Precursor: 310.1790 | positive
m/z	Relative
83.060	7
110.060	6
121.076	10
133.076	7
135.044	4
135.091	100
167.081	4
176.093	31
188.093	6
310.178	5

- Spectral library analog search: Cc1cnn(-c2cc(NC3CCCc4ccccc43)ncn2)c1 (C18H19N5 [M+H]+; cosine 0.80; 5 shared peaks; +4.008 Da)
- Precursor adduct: [M+H]+
- What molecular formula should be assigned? C20H23NO2
- Assign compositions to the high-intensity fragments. 110.060 C6H8NO+
- Loss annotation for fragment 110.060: C14H16O
- Best-matching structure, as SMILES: Cc1cccc(CC(=O)NCC2(O)CCc3ccccc3C2)c1
- Instrument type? Orbitrap ID-X
- Collision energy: NCE 45%
